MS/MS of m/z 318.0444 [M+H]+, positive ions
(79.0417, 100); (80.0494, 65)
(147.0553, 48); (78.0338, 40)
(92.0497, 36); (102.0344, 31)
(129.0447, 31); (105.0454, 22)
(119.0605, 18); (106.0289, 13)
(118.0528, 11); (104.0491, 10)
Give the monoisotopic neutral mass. 317.0367. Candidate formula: C15H9ClFN3O2. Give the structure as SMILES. O=C(Nc1ccc(F)c(Cl)c1)c1cc(-c2cccnc2)on1. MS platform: Bruker timsTOF Pro 2. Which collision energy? 60 eV. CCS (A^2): 183.8.
